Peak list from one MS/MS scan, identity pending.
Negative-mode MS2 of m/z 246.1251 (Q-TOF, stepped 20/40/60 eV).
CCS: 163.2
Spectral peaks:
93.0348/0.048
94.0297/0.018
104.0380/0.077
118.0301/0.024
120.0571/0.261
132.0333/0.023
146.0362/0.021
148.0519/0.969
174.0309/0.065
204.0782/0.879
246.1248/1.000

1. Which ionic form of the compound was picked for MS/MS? [M-H]-
2. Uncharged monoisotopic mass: 247.1321
3. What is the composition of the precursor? C13H16N3O2-
4. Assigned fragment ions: 204.0782 C10H10N3O2-; 174.0309 C8H4N3O2-; 148.0519 C7H6N3O-; 120.0571 C6H6N3-; 104.0380 C6H4N2-
5. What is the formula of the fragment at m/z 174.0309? C8H4N3O2-
6. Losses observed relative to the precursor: C3H6 (propene) to 204.0782
7. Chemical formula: C13H17N3O2
8. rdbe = 7
9. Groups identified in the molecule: amide; furan; pyrazole
10. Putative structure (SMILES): c1(NC(=O)CC)cc(-c2ccco2)nn1C(C)C
